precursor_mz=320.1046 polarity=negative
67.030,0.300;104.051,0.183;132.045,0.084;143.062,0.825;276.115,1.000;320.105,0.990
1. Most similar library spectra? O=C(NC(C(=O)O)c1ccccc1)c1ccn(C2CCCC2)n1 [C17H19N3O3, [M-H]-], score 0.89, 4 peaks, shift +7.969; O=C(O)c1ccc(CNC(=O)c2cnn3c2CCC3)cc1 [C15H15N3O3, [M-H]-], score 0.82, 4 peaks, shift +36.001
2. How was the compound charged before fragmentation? [M-H]-
3. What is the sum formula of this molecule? C18H15N3O3
4. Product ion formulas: 276.115 C17H14N3O-, 143.062 C9H7N2-, 132.045 C8H6NO-, 104.051 C7H6N-, 67.030 C3H3N2-
5. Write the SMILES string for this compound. n1(-c2cccc(C(=O)NCc3cccc(C(=O)O)c3)c2)ccnc1
6. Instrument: Bruker timsTOF Pro 2
7. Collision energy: 20/40/60 eV combined
8. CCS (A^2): 180.5
